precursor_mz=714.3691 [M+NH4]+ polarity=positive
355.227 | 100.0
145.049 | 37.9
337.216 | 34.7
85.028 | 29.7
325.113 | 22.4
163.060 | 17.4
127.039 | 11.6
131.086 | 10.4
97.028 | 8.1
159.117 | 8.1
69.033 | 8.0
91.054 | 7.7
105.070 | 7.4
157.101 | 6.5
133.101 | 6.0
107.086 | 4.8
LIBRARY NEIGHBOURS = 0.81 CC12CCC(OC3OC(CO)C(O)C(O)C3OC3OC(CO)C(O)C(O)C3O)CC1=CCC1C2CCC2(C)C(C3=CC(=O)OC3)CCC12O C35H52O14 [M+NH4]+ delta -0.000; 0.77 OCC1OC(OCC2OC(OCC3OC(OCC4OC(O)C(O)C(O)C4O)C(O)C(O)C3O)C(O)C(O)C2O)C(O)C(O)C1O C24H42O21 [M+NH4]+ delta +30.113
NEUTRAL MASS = 696.3357
FORMULA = C35H52O14
PRECURSOR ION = C35H56NO14+
CLASS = Steroidal glycosides
SMILES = CC12CCC(OC3OC(CO)C(O)C(OC4OC(CO)C(O)C(O)C4O)C3O)CC1=CCC1C2CCC2(C)C(=C3COC(=O)C3)CCC12O
INSTRUMENT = Orbitrap ID-X, MSn scans merged into one pseudo-MS2
COLLISION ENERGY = NCE 15/20/40/60 merged
